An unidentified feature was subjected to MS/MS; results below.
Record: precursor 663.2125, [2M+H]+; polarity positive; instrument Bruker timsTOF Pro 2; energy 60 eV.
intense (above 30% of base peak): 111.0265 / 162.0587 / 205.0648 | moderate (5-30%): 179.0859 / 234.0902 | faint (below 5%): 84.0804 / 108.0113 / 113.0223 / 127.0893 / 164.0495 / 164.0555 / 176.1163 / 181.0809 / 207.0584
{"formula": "C13H21N3O3S2", "smiles": "Cc1ccsc1CNC(=O)NC1CCCN(S(C)(=O)=O)C1"}
